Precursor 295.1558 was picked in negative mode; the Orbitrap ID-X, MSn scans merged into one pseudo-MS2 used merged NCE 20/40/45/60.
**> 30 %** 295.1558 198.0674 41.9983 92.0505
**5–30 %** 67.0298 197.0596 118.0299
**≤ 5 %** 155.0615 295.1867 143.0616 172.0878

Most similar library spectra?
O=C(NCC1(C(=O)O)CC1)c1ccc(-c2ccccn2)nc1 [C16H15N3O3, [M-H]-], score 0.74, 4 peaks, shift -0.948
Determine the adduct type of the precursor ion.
[M-H]-
Neutral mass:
296.1637
Candidate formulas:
C9H24N6O3S (+0.1 ppm), C17H28S2 (-0.6 ppm), C17H20N4O (-2.1 ppm), C16H24O5 (+2.4 ppm), C10H17FN10 (+3.1 ppm); 10 CHNOPSFCl formulas within 5 ppm
Predicted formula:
C17H20N4O
What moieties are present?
urea; benzene ring; pyrrolidine; imidazole
Suggested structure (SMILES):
c1(NC(=O)N2C3CCC2CC3)cccc(Cn2ccnc2)c1
